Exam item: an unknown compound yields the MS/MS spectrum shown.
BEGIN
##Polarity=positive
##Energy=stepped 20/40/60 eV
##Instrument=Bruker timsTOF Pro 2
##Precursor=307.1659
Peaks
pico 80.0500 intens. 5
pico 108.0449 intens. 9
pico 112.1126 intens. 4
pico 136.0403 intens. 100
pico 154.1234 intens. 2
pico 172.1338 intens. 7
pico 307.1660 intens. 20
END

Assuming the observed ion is [M+H]+, M is 307.1659 - 1.0073 = 306.1586 Da.
Mass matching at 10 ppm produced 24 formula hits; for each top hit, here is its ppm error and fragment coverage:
C9H22N8O2S -0.1 ppm, 21%
C16H22N2O4 +2.2 ppm, 100%
C10H23N6O3P +5.5 ppm, 21%
C14H19FN6O -5.9 ppm, 21%
C7H21F3N8S +7.9 ppm, 83%
m/z 172.1338 -> C9H18NO2+ (from C16H22N2O4); no match within C7H21F3N8S.
Preferred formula C16H22N2O4 -- +2.2 ppm, RDBE 7, strongest fragment support.
Working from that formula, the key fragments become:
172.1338 C9H18NO2+, loss of C7H5NO2
136.0403 C7H6NO2+, loss of C9H17NO2
112.1126 C7H14N+, loss of C9H9NO4
108.0449 C6H6NO+, loss of C10H17NO3
80.0500 C5H6N+, loss of C11H17NO4
Formula C16H22N2O4 - structure Cc1ccc(C(=O)OCC(=O)N2CCCCCCC2)c(=O)[nH]1.
